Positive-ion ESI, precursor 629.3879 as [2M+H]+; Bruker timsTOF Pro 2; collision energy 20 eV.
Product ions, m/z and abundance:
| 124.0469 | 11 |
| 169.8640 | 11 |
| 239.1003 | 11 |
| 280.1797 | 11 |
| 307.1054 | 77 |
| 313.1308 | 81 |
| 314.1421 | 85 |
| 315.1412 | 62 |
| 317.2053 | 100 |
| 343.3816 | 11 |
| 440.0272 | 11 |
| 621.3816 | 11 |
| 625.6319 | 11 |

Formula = C15H24F2N4O
